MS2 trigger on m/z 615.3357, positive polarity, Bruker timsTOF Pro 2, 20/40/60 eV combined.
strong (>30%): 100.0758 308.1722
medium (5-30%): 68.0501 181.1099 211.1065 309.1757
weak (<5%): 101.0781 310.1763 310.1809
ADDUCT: [2M+H]+
FORMULA: C14H21N5O3
FRAGMENTS: 308.1722 C14H22N5O3+, 181.1099 C8H13N4O+, 100.0758 C5H10NO+
GROUPS: amide, lactam, methoxy, secondary amine, piperazine, pyrrolidine, pyrazole
SMILES: COC1CNC(C(=O)N2CCN(c3cnn(C)c3)C(=O)C2)C1
